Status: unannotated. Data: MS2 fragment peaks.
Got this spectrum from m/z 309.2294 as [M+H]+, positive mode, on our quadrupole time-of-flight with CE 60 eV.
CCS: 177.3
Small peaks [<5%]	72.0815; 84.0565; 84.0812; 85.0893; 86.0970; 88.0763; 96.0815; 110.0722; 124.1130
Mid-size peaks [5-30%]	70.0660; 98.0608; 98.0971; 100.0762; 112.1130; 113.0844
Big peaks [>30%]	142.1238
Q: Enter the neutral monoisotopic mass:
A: 308.2212
Q: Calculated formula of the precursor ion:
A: C16H29N4O2+
Q: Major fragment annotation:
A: 142.1238 C8H16NO+, 112.1130 C7H14N+, 110.0722 C5H8N3+, 100.0762 C5H10NO+, 98.0971 C6H12N+, 98.0608 C5H8NO+, 86.0970 C5H12N+, 70.0660 C4H8N+
Q: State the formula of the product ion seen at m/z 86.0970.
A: C5H12N+
Q: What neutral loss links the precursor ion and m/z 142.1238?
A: C8H13N3O
Q: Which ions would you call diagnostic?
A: 100.0762 = methylene-morpholinium
Q: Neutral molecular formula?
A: C16H28N4O2
Q: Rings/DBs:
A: 5
Q: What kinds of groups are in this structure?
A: amide; tertiary amine; morpholine; pyrazole
Q: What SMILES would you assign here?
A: CCC1CN(C(C)C(=O)Nc2ccnn2C(C)CC)CCO1
